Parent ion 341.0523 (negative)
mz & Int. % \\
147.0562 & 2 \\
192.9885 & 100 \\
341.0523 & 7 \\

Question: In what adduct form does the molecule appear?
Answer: [M-H]-
Question: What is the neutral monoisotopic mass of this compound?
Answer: 342.0594
Question: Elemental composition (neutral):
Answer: C18H15ClN2OS
Question: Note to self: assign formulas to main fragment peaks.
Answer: 192.9885 C10H6ClS-
Question: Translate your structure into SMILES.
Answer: CC(NC(=O)c1ccc(-c2ccc(Cl)cc2)s1)c1cccnc1
Question: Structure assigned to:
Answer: 5-(4-chlorophenyl)-N-[1-(pyridin-3-yl)ethyl]thiophene-2-carboxamide
Question: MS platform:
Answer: Bruker timsTOF Pro 2
Question: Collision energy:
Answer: 20/40/60 eV combined
Question: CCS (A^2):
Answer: 187.0
